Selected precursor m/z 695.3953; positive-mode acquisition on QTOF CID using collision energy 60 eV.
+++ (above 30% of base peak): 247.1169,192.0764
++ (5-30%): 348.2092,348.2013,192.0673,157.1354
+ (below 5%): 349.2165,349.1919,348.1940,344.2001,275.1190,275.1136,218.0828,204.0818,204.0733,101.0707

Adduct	[2M+H]+
Formula	C15H24F3N5O
Smiles	CC(NCc1nnc2n1CC(C(F)(F)F)CC2)C(=O)NC(C)(C)C
